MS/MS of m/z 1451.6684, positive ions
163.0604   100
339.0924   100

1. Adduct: [M+H]+
2. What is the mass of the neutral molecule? 1450.6616
3. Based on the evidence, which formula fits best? C68H106O33
4. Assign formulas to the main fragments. 163.0604 C6H11O5+
5. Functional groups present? carboxylic acid, ester, alcohol, glycoside
6. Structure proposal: CC=C(C)C(=O)OC1C(OC(C)=O)C23C(O)OC4(CCC5C6(C)CCC(OC7OC(C(=O)O)C(O)C(OC8OC(CO)C(O)C(O)C8OC8OC(C)C(O)C(O)C8OC8OCC(O)C(O)C8O)C7OC7OC(CO)C(O)C(O)C7O)C(C)(C)C6CCC5(C)C4(C)CC2OC(C)=O)C3CC1(C)C
7. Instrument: Orbitrap ID-X, MSn scans merged into one pseudo-MS2
8. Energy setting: NCE 15/20/40/60 merged
